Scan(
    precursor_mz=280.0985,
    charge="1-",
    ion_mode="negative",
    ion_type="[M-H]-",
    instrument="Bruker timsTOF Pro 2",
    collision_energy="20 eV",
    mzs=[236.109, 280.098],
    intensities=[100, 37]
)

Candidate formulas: C17H15NO3 (+2.1 ppm), C9H16F5NO3 (+2.6 ppm), C7H13F2N7O3 (+3.5 ppm), C12H24ClNS2 (+6.8 ppm); 28 CHNOPSFCl formulas within 10 ppm. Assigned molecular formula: C17H15NO3. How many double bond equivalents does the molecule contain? 11. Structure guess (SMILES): Cc1ccccc1C(=O)N1CCc2cc(C(=O)O)ccc21.
